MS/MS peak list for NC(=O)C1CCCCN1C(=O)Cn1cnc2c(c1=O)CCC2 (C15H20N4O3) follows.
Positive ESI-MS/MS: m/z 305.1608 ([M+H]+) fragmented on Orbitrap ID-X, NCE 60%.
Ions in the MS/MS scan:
55.0540 25
67.0543 14
82.0652 16
84.0809 100
94.0652 79
109.0761 7
110.0601 13
111.0918 9
119.0605 15
121.0761 37
122.0602 33
137.0711 34
140.0707 17
149.0710 44
167.0817 40
177.0660 38
